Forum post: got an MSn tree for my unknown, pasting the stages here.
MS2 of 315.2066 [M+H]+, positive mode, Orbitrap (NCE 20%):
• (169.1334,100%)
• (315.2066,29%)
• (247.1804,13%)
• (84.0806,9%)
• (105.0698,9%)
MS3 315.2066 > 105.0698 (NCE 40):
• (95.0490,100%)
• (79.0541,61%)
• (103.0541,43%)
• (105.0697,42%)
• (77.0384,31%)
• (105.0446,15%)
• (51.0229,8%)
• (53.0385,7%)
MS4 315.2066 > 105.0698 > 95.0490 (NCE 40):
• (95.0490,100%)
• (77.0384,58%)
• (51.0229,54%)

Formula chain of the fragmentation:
C19H27N2O2+ -(C11H18N2O2)-> C8H9+
Write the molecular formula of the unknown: C19H26N2O2. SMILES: CC(CC(=O)N1CCC(NC(=O)C2CC2)CC1)c1ccccc1.
